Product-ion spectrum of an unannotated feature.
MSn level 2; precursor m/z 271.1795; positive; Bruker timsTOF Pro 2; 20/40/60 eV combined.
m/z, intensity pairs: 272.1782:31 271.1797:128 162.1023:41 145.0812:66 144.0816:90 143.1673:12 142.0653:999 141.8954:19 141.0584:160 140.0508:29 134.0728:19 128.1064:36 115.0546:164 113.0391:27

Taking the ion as [M+H]+, the neutral mass is 271.1795 - 1.0073 = 270.1722 Da.
Candidates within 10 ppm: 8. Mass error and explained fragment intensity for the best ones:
C10H19FN8 +2.0 ppm, 15%
C7H20F2N8O -2.2 ppm, 79%
C17H22N2O -3.7 ppm, 91%
C14H23FN2O2 -7.9 ppm, 6%
With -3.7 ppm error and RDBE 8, C17H22N2O fits the fragments better than the alternatives.
Here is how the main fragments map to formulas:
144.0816 C10H10N+, loss of C7H13NO
142.0653 C10H8N+, loss of C7H15NO
141.0584 C10H7N+, loss of C7H16NO
128.1064 C7H14NO+, loss of C10H9N
Portions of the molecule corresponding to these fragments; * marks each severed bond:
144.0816 *Cc1cccc2ncccc12
142.0653 *Cc1cccc2ncccc12
141.0584 *Cc1cccc2ncccc12
128.1064 *N1CCC(C)CC1CO
Hence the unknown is CC1CCN(Cc2cccc3ncccc23)C(CO)C1, corresponding to C17H22N2O.
